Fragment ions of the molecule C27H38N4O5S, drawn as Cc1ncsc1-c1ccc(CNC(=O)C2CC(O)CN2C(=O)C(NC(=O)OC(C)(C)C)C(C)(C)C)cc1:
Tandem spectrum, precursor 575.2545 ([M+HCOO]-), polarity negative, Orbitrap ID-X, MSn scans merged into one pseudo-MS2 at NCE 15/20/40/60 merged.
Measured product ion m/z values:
[41.9983/2, 98.0245/3, 124.0277/2, 139.0510/3, 168.0538/43, 183.0405/2, 225.1238/100, 455.1741/4]
